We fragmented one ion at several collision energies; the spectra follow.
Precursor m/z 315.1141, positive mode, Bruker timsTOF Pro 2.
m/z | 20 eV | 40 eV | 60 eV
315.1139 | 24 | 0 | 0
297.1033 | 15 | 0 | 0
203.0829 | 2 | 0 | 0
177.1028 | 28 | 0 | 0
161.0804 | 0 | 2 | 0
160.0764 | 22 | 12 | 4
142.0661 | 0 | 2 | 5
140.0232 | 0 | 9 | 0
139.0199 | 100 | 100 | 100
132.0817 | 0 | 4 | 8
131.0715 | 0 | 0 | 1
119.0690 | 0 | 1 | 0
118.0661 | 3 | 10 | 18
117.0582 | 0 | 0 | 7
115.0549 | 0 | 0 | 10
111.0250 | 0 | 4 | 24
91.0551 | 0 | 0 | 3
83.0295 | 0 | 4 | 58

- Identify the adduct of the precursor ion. [M+H]+
- Formula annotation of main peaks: 297.1033 C17H14FN2O2+; 139.0199 C7H4FO2+; 111.0250 C6H4FO+; 83.0295 C5H4F+
- What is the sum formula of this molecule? C17H15FN2O3
- Any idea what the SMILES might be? O=C1CC(CNC(=O)c2ccc(O)cc2F)c2ccccc2N1
